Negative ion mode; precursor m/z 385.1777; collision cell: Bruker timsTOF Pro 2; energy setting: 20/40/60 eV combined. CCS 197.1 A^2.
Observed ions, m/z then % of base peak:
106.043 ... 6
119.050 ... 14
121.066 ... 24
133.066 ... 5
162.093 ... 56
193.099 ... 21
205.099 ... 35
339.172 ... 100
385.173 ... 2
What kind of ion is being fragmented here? [M+HCOO]-. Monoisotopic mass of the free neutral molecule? 340.1787. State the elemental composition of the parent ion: C21H25N2O5-. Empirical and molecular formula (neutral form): C20H24N2O3. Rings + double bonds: 10. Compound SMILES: c12ccccc1OCC2C(C)NC(=O)NC(CO)Cc1ccccc1.
